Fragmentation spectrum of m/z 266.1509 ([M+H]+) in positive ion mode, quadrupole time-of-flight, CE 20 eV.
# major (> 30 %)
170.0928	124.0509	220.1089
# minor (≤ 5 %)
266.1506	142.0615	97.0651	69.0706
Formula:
C13H19N3O3
In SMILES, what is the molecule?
CCOC(=O)c1cn(C)nc1NC(=O)CC1CCC1
